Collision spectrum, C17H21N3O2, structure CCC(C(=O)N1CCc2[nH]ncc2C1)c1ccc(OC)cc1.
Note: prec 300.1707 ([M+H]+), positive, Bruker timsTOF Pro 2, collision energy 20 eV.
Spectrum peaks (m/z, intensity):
# s, >30%
124.087 [C6H10N3+] 149.097 [C10H13O+] 300.171 [C17H22N3O2+]
# m, 5-30%
95.061 [C5H7N2+] 107.061 [C6H7N2+] 121.065 [C8H9O+]
# w, <5%
256.059
